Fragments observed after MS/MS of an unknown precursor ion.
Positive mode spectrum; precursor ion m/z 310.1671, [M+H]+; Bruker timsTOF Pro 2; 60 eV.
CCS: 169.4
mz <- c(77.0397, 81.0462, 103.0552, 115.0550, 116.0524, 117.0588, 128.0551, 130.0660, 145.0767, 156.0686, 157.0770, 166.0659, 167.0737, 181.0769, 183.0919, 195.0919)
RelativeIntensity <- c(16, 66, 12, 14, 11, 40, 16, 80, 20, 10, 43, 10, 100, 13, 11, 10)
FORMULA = C17H19N5O
GROUPS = secondary amine; benzene ring; imidazole; pyrazole
SMILES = c1ccc(-n2nccc2C2OCCC2NCc2ncc[nH]2)cc1
NAME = (2S,3S)-N-[(1H-imidazol-2-yl)methyl]-2-(1-phenyl-1H-pyrazol-5-yl)oxolan-3-amine
